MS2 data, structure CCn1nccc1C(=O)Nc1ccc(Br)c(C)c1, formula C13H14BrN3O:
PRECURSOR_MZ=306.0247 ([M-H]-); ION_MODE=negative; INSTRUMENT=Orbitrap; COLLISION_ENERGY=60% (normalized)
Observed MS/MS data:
s, over 30%:
67.029
m, 5 to 30%:
68.050 / 78.918
